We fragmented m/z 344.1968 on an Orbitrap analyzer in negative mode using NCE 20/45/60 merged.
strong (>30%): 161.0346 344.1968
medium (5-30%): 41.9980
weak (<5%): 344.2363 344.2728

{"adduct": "[M-H]-", "neutral_mass": "345.2052", "formula": "C19H27N3O3", "fragments": "41.9980 CNO-", "smiles": "CCCCC(CC)CNC(=O)CCn1c(=O)[nH]c2ccccc2c1=O"}
